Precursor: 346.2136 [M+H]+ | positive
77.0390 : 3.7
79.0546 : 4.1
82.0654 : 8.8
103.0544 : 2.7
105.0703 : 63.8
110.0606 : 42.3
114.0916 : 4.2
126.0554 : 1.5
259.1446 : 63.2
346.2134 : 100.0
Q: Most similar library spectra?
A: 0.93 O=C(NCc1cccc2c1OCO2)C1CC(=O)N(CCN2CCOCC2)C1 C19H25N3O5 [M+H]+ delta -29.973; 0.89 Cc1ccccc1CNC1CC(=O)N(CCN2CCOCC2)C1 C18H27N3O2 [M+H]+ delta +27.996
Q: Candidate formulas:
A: C11H29ClFN7O2 (+2.3 ppm), C19H27N3O3 (+3.1 ppm), C14H28ClN7O (+5.6 ppm); 26 CHNOPSFCl formulas within 10 ppm
Q: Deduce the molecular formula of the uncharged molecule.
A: C19H27N3O3
Q: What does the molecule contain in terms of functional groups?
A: amide, lactam, tertiary amine, benzene ring, morpholine
Q: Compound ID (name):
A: N-[(2-methylphenyl)methyl]-1-[2-(morpholin-4-yl)ethyl]-5-oxopyrrolidine-3-carboxamide
Q: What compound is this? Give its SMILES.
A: Cc1ccccc1CNC(=O)C1CC(=O)N(CCN2CCOCC2)C1
Q: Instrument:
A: Bruker timsTOF Pro 2
Q: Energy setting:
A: 20/40/60 eV combined
Q: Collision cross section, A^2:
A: 179.9
